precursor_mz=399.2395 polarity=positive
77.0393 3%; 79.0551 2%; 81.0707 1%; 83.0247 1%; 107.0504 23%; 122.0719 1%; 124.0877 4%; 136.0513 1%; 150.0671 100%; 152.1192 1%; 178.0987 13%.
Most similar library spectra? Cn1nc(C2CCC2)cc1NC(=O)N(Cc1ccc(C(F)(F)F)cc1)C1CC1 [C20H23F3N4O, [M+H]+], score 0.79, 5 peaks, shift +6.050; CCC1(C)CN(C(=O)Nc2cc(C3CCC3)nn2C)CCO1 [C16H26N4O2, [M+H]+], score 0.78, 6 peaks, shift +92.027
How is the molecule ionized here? [M+H]+
What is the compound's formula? C22H30N4O3
Precursor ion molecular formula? C22H31N4O3+
Which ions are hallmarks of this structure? 77.0393 = phenyl
RDB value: 10
Canonical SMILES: Cn1nc(C2CCC2)cc1NC(=O)N(Cc1cccc(O)c1)C1CCC(O)CC1
Instrument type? Bruker timsTOF Pro 2
Which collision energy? 60 eV
Collision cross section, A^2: 207.9
